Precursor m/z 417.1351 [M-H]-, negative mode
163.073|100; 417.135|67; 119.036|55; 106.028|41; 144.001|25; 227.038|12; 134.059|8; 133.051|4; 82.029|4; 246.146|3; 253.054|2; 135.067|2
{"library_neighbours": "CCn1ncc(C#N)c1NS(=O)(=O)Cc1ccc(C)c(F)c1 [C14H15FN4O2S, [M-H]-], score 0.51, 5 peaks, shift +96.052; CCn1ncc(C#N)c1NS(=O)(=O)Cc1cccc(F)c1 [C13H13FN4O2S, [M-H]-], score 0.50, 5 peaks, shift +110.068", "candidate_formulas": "C22H23FO7 (-1.0 ppm), C17H24ClFN4O5 (+1.1 ppm), C18H20ClFN8O (-2.1 ppm), C11H25ClFN8O4P (+3.5 ppm), C17H33Cl2O5P (-4.5 ppm); 98 CHNOPSFCl formulas within 5 ppm", "formula": "C18H20ClFN8O", "fragments": "163.073 C6H7N6-, 144.001 C6H4ClFN-, 133.051 C6H5N4-, 119.036 C5H3N4-, 82.029 C4H4NO-", "groups": "amide, tertiary amine, benzene ring, piperazine, pyrimidine, aryl fluoride, aryl chloride", "smiles": "n1nc2c(N3CCN(CC(=O)Nc4ccc(F)c(Cl)c4)CC3)ncnc2n1CC", "instrument": "Orbitrap ID-X", "collision_energy": "merged NCE 20/45/60"}
